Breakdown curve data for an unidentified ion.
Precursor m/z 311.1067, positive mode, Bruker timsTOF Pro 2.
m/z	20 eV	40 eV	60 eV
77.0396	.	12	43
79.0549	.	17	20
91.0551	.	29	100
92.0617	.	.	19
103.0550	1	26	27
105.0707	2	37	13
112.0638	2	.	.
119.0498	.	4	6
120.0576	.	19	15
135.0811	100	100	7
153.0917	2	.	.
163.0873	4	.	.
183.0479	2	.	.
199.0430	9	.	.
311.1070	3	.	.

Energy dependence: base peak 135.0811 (C9H11O+) at low CE -> 91.0551 (C7H7+) at high CE.
ADDUCT	[M+H]+
FRAGMENTS	135.0811 C9H11O+, 120.0576 C8H8O+, 105.0707 C8H9+, 103.0550 C8H7+, 91.0551 C7H7+, 77.0396 C6H5+
FORMULA	C14H18N2O4S
SMILES	COc1c(C)cc(C)cc1S(=O)(=O)Nc1c(C)noc1C
